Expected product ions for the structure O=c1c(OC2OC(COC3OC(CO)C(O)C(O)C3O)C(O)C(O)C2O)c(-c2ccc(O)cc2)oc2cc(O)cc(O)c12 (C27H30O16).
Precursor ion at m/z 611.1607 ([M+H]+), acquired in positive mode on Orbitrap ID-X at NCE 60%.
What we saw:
[
57.0331/0.023 = C3H5O+
61.0280/0.031 = C2H5O2+
69.0330/0.071 = C4H5O+
81.0330/0.034 = C5H5O+
85.0279/0.225 = C4H5O2+
97.0279/0.075 = C5H5O2+
153.0177/0.026 = C7H5O4+
287.0550/1.000 = C15H11O6+
]
